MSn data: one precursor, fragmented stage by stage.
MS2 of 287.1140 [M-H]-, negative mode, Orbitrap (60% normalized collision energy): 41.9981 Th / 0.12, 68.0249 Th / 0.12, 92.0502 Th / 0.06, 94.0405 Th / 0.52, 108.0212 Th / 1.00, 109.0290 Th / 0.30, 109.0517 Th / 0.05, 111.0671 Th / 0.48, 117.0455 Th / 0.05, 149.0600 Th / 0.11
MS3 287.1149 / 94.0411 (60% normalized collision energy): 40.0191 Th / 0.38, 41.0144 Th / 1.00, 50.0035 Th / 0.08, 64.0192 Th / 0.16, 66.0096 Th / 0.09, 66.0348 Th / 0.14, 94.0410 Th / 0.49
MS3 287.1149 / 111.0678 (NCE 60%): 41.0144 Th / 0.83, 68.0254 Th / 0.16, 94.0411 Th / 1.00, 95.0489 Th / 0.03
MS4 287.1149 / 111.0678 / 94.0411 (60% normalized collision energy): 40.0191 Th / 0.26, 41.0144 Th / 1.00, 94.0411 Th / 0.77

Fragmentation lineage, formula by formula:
C14H15N4O3-, minus C10H11NO3 gives C4H4N3-
C14H15N4O3-, minus C10H8O3 gives C4H7N4-, minus H3N gives C4H4N3-
1. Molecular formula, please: C14H16N4O3
2. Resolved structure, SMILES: CC(NC(=O)C1Oc2ccccc2OC1C)c1ncn[nH]1
